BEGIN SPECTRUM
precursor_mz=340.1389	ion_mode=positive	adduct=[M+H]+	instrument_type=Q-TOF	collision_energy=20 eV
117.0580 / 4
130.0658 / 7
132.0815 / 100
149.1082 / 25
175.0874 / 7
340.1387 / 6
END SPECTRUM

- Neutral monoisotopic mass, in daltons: 339.1307
- Formula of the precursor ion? C15H17F3N5O+
- Major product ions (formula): 175.0874 C10H11N2O+
- m/z 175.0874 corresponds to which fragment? C10H11N2O+
- Product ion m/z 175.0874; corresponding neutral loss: C5H6F3N3
- Formula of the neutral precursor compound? C15H16F3N5O
- Double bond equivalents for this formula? 9
- What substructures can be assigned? urea, pyridine, pyrazole, trifluoromethyl
- Known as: 1-[cyclopropyl(pyridin-2-yl)methyl]-3-[1-methyl-3-(trifluoromethyl)-1H-pyrazol-4-yl]urea
- Proposed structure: Cn1cc(NC(=O)NC(c2ccccn2)C2CC2)c(C(F)(F)F)n1
